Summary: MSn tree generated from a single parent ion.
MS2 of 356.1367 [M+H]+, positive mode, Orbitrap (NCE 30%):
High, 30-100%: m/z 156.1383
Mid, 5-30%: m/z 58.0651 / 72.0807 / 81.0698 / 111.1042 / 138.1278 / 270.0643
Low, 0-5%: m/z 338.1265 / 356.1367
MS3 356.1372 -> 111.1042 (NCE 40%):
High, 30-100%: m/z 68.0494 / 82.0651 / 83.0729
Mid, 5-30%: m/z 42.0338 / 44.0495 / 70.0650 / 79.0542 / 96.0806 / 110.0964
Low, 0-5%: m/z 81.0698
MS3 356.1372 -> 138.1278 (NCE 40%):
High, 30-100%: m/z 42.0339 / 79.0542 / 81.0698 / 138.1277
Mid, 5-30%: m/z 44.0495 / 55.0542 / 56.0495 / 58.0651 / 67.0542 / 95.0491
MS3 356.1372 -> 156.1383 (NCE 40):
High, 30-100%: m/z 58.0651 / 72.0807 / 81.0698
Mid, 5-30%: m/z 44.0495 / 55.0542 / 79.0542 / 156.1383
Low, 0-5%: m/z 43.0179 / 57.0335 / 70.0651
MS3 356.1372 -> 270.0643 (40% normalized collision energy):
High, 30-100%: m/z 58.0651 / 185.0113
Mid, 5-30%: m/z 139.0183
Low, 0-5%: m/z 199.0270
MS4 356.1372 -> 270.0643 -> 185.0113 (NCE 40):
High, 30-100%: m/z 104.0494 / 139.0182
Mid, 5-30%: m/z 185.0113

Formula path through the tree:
C16H23ClN3O4+ -(C9H10ClN2O4)-> C7H13N+
C16H23ClN3O4+ -(C7H7ClN2O4)-> C9H16N+
C16H23ClN3O4+ -(C7H5ClN2O3)-> C9H18NO+
C16H23ClN3O4+ -(C5H10O)-> C11H13ClN3O3+ -(C4H7NO)-> C7H6ClN2O2+
- Suggest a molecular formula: C16H22ClN3O4
- Which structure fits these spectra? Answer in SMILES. [O-][N+](=O)c1ccc(Cl)c(NC(=O)C(C)N(C)CC2CCCC2O)c1
